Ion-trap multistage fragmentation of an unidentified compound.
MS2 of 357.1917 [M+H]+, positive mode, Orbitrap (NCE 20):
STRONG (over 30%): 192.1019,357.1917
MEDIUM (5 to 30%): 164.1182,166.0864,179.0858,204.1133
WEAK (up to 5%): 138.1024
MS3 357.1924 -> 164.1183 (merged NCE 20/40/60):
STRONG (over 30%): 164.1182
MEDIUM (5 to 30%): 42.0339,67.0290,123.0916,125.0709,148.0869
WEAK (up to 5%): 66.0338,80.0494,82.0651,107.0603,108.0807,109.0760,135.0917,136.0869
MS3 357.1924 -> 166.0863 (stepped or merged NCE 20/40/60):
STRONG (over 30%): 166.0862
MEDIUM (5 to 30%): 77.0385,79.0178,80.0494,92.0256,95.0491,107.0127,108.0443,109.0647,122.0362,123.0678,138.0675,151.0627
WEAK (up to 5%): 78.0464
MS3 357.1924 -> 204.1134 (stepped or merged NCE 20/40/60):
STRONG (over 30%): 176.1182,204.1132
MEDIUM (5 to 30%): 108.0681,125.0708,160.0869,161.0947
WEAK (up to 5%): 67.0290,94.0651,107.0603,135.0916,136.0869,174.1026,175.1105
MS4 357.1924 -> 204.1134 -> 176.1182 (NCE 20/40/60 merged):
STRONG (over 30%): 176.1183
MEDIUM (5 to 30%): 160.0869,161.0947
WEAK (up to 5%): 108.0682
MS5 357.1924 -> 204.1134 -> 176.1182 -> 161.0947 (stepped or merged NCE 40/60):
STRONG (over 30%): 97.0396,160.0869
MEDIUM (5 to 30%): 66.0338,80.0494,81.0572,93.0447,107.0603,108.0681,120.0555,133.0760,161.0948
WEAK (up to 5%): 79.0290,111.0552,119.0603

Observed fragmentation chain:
C19H25N4O3+ -(C10H11NO3)-> C9H14N3+
C19H25N4O3+ -(C10H13N3O)-> C9H12NO2+
C19H25N4O3+ -(C8H11NO2)-> C11H14N3O+ -(CO)-> C10H14N3+ -(CH3)-> C9H11N3+
1. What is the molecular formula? C19H24N4O3
2. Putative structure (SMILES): COc1cc(OC)cc(N2CCC(N(C)c3nc(C)cc(C)n3)C2=O)c1
